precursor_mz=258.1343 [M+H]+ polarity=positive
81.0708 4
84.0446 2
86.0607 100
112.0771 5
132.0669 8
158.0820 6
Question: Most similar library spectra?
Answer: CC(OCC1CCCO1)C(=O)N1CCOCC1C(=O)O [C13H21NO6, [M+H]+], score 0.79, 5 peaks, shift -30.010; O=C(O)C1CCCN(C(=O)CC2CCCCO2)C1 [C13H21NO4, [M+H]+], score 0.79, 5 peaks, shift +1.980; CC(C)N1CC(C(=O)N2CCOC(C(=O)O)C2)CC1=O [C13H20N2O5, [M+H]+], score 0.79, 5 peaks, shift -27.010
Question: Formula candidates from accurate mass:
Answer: C9H20FNO6 (-1.7 ppm), C12H19NO5 (+2.7 ppm), C11H20N3O2P (-8.9 ppm); 11 CHNOPSFCl formulas within 10 ppm
Question: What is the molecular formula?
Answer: C12H19NO5
Question: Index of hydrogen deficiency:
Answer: 4
Question: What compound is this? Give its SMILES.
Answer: CC(OCC1CC1)C(=O)N1CCOCC1C(=O)O
Question: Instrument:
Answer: Bruker timsTOF Pro 2
Question: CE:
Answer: 40 eV
Question: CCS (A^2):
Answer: 155.4
